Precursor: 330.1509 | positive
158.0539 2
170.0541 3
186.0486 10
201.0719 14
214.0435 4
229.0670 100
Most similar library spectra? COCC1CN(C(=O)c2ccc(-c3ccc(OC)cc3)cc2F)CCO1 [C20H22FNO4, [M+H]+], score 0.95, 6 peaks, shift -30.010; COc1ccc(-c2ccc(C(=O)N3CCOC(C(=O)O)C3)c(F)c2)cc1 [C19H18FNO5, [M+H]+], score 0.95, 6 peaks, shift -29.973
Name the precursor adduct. [M+H]+
Possible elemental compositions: C11H22ClF2N5O2 (+1.9 ppm), C19H20FNO3 (+2.7 ppm), C14H29ClFNS2 (+6.8 ppm), C13H29Cl2N3S (-7.0 ppm); 44 CHNOPSFCl formulas within 10 ppm
Elemental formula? C19H20FNO3
2D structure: COc1ccc(-c2ccc(C(=O)N3CCCC(O)C3)c(F)c2)cc1
Instrument: Bruker timsTOF Pro 2
Collision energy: 40 eV
CCS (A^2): 180.9
